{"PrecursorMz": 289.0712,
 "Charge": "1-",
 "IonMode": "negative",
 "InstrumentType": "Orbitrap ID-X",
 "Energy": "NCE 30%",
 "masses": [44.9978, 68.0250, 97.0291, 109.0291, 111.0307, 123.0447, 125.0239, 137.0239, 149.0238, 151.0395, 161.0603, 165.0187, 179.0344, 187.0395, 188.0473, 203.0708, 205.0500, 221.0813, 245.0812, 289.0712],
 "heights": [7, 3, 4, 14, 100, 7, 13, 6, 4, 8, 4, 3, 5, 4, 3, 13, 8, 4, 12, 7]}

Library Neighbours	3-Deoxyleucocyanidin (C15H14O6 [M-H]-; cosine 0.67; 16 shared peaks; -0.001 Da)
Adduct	[M-H]-
Formula	C15H14O6
Np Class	Shikimates and Phenylpropanoids / Flavonoids
Name	(+)-catechin
Smiles	Oc1cc(O)c2c(c1)OC(c1ccc(O)c(O)c1)C(O)C2
